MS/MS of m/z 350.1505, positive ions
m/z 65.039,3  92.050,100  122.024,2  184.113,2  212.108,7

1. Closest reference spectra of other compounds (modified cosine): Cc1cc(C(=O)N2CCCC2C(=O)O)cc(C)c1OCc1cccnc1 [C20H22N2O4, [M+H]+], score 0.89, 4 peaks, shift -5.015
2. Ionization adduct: [M+H]+
3. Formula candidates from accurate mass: C20H19N3O3 (+1.7 ppm), C11H26Cl2FN5O2 (-4.4 ppm), C9H25ClFN7O2S (-8.8 ppm); 66 CHNOPSFCl formulas within 10 ppm
4. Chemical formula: C20H19N3O3
5. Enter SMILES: c1ccc(COc2ccc(C(C)NC(=O)c3ccc(O)nc3)cc2)cn1
6. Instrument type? Bruker timsTOF Pro 2
7. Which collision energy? 40 eV
8. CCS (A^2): 178.4
